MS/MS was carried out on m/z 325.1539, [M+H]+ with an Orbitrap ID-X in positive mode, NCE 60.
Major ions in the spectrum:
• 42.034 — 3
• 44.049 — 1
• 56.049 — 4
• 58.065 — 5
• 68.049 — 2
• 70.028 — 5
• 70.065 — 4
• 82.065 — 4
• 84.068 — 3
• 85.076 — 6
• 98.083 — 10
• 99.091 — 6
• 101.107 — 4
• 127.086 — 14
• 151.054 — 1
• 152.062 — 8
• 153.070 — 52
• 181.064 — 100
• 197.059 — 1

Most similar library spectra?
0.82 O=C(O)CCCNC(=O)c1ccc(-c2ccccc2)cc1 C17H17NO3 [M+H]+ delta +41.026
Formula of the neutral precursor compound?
C19H20N2O3
Any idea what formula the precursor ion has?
C19H21N2O3+
Peak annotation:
181.064 C13H9O+, 153.070 C12H9+, 152.062 C12H8+, 127.086 C6H11N2O+, 99.091 C5H11N2+, 98.083 C5H10N2+, 85.076 C4H9N2+, 70.028 C3H4NO+
Proposed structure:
c1ccc(-c2ccccc2C(=O)N2CCN(C)CC2)c(C(=O)O)c1
